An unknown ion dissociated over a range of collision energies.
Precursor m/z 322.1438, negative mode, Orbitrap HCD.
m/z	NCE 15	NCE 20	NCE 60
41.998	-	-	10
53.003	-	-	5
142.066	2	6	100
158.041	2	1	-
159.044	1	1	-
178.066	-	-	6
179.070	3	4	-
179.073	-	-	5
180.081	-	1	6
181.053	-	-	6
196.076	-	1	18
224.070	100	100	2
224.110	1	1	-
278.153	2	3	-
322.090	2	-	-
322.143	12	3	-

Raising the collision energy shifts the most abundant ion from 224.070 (C14H10NO2-) to 142.066 (C10H8N-).
1. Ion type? [M-H]-
2. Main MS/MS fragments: 224.070 C14H10NO2-, 196.076 C13H10NO-, 142.066 C10H8N-
3. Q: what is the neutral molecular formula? C20H21NO3
4. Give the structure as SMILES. O=C1CC(C(=O)Nc2cccc3ccccc23)C2(CCCCC2)O1
5. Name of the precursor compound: N-(1-naphthyl)-2-oxo-1-oxaspiro[4.5]decane-4-carboxamide
